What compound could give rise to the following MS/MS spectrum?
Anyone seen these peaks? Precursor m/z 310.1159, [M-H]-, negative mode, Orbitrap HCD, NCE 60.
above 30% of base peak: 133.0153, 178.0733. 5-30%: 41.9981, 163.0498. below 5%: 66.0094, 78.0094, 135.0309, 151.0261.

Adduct [M-H]- -> M = 310.1159 + 1.0073 = 311.1232 Da
Entry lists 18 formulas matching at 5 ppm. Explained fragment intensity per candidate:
C12H17N5O5 +0.7 ppm, 100%
C13H21N5S2 -2.1 ppm, 95%
C12H25NO4S2 +2.2 ppm, 96%
C13H13N9O -3.6 ppm, 98%
C12H17N5O5 explains the most fragment signal, so it is taken as the formula (+0.7 ppm, 7 rings plus double bonds).
Working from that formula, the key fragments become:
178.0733 C7H8N5O-, loss of an anhydropentose (C5H8O4)
163.0498 C6H5N5O-, loss of C6H11O4
135.0309 C5H3N4O-, loss of C7H13NO4
133.0153 C5HN4O-, loss of C7H15NO4
41.9981 CNO-, loss of C11H16N4O4; cyanate
Assigned: N,N-Dimethylguanosine / C12H17N5O5 / CN(C)c1nc(=O)c2ncn(C3OC(CO)C(O)C3O)c2[nH]1
NP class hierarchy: Carbohydrates > Nucleosides
Which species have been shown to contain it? Lactobacillus acidophilus
